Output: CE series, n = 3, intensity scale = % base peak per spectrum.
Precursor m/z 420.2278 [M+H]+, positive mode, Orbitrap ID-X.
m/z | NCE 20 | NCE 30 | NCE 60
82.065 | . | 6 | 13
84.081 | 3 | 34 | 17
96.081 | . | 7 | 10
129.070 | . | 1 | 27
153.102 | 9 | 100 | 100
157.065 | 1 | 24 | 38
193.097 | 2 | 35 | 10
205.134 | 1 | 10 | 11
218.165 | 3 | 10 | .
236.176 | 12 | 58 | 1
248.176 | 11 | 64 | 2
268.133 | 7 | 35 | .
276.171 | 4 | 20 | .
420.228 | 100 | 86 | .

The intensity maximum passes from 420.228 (C25H30N3O3+) at low energy to 153.102 (C8H13N2O+) at high energy.
Fragments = 276.171 C15H22N3O2+; 268.133 C17H18NO2+; 248.176 C14H22N3O+; 236.176 C13H22N3O+; 205.134 C12H17N2O+; 157.065 C11H9O+; 153.102 C8H13N2O+; 129.070 C10H9+
Formula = C25H29N3O3
Smiles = c1cc(C(C)(C)C)nn(C2CCN(C(=O)COc3ccc4ccccc4c3)CC2)c1=O
